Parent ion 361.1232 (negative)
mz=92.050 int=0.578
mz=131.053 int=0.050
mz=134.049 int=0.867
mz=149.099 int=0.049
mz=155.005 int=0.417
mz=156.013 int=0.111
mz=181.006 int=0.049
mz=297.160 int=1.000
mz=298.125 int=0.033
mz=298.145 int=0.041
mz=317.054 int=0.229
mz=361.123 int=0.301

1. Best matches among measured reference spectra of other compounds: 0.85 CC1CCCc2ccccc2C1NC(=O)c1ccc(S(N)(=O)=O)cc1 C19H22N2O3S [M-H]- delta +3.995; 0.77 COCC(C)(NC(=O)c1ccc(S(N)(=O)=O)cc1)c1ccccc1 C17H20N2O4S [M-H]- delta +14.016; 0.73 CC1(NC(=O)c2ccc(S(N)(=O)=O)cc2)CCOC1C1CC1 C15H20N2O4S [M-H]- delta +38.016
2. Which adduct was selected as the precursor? [M-H]-
3. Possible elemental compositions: C18H22N2O4S (+1.2 ppm), C10H26N4O6S2 (+3.0 ppm), C15H20F2N2O6 (+4.2 ppm), C9H21F3N8S2 (+6.1 ppm), C14H23F4O4P (+9.6 ppm); 102 CHNOPSFCl formulas within 10 ppm
4. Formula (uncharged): C18H22N2O4S
5. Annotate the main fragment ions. 181.006 C7H5N2O2S-, 156.013 C6H6NO2S-, 155.005 C6H5NO2S-, 92.050 C6H6N-
6. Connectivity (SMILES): CCCOc1ccc(CNC(=O)c2ccc(S(N)(=O)=O)cc2)c(C)c1
7. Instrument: Bruker timsTOF Pro 2
8. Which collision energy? 40 eV
9. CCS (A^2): 203.9
